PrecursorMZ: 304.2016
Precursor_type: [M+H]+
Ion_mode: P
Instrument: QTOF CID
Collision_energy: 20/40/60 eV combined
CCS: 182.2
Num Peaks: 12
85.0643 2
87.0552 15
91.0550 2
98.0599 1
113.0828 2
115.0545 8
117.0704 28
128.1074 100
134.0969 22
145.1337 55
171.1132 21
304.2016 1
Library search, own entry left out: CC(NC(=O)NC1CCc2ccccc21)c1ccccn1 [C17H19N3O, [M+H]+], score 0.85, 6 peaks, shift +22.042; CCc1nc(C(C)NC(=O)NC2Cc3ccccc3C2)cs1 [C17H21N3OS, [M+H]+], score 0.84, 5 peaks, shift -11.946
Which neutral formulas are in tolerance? C17H25N3O2 (-1.2 ppm), C12H26ClN7 (+1.7 ppm), C12H25F4N3O (+3.1 ppm); 10 CHNOPSFCl formulas within 10 ppm
Write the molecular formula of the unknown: C17H25N3O2
Which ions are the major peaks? 171.1132 C8H15N2O2+, 145.1337 C7H17N2O+, 134.0969 C9H12N+, 128.1074 C7H14NO+, 117.0704 C9H9+
Translate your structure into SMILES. CC(C)(C)C(=O)NCCNC(=O)NC1Cc2ccccc2C1
